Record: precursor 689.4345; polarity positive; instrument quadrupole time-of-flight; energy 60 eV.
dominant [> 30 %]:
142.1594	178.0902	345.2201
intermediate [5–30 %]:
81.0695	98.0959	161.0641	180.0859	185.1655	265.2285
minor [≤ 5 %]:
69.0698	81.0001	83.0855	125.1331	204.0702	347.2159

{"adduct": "[2M+H]+", "formula": "C17H32N2O3S", "fragments": "345.2201 C17H33N2O3S+, 178.0902 C7H16NO2S+, 142.1594 C9H20N+", "smiles": "CCC1CCCC(CNC(=O)NC2CCCC(S(C)(=O)=O)C2)C1"}
